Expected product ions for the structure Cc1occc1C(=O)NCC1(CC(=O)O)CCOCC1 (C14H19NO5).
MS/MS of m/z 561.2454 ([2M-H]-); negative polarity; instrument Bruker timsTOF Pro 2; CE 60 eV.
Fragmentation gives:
strong (>30%): 236.1283 280.1190
medium (5-30%): 81.0343 137.0490 142.0886 208.1335 262.1072
weak (<5%): 123.0329
Collision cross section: 236.0
